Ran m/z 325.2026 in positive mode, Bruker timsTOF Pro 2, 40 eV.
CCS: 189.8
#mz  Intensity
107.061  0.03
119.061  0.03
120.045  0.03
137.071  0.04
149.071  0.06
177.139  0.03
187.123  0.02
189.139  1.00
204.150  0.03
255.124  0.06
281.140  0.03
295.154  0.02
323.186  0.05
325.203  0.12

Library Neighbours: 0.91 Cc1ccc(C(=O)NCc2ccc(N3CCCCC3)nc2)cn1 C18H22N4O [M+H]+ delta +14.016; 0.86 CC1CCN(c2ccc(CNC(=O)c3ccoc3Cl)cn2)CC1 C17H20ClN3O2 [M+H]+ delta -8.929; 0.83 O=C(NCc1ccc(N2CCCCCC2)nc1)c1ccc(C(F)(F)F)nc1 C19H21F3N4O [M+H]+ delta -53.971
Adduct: [M+H]+
Neutral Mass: 324.1950
Formula: C19H24N4O
Fragments: 255.124 C14H15N4O+, 189.139 C12H17N2+, 149.071 C8H9N2O+, 137.071 C7H9N2O+, 119.061 C7H7N2+
Groups: amide; pyridine; piperidine
Smiles: Cc1ccc(C(=O)NCc2ccc(N3CCC(C)CC3)nc2)cn1
